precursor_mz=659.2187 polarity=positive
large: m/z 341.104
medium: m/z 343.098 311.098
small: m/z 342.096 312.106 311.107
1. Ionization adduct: [2M+Na]+
2. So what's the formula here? C15H18N4O2S
3. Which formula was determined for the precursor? C30H36N8NaO4S2+
4. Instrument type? Bruker timsTOF Pro 2
5. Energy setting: stepped 20/40/60 eV
6. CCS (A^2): 250.5
